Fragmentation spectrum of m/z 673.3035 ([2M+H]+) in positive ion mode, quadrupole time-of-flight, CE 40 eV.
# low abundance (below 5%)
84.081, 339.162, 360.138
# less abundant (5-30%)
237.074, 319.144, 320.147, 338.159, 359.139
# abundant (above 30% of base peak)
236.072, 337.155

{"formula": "C20H20N2O3", "precursor_ion": "C40H41N4O6+", "diagnostic_ions": "84.081 = tetrahydropyridinium (piperidine type)", "groups": "amide; alcohol; nitrile; benzene ring; piperidine", "smiles": "N#Cc1cccc(OCc2cccc(C(=O)N3CCCC(O)C3)c2)c1", "name": "3-{[3-(3-hydroxypiperidine-1-carbonyl)phenyl]methoxy}benzonitrile"}
